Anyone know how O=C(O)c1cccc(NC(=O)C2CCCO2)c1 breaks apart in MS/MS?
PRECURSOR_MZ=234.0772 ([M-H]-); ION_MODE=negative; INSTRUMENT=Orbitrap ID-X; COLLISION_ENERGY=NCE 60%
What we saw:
41.9983 (26), 72.0091 (12), 84.0454 (66), 92.0507 (21), 114.0560 (100)
